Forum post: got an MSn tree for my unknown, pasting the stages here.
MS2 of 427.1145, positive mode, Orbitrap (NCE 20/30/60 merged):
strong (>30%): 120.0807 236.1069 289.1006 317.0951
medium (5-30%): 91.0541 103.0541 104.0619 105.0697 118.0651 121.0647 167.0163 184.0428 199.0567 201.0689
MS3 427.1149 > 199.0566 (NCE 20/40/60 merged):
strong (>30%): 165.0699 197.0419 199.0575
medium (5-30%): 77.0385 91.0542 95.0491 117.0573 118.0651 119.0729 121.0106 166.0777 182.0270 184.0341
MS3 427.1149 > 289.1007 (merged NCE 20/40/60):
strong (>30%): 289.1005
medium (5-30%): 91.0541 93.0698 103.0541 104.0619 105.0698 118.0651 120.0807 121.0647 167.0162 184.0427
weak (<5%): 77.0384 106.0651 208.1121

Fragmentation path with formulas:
C22H23N2O3S2+ -(C7H6OS)-> C15H17N2O2S+
Which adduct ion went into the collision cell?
[M+H]+
Chemical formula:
C22H22N2O3S2
Class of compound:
Benzenesulfonamides
Structure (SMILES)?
C(=O)(NCCc1ccc(S(N)(=O)=O)cc1)C(Sc1ccccc1)c1ccccc1
